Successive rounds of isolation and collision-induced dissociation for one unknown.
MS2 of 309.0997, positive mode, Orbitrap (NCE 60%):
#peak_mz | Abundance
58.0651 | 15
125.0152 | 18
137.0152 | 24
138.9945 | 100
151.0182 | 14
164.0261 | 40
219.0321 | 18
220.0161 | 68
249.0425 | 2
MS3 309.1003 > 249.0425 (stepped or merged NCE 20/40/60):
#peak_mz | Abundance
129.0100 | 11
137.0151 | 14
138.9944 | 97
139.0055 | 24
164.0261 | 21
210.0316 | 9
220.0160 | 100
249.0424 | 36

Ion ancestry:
C15H18ClN2O3+ -(C3H8O)-> C12H10ClN2O2+
- What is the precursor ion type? [M+H]+
- What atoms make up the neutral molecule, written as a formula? C15H17ClN2O3
- What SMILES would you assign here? COCCCNC(=O)Cc1cc(-c2ccc(Cl)cc2)on1
